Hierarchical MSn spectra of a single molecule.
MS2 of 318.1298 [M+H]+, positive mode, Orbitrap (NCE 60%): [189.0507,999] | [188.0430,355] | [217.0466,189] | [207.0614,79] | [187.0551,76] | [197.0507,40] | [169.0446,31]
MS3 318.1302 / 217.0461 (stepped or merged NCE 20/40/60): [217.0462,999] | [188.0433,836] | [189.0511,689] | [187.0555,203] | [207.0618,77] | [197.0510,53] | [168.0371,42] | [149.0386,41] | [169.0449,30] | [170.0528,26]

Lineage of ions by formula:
C18H18F2NO2+, minus C5H11NO gives C13H7F2O+
formula	C18H17F2NO2
smiles	O=C(c1cccc(-c2c(F)cccc2F)c1)N1CCCC(O)C1
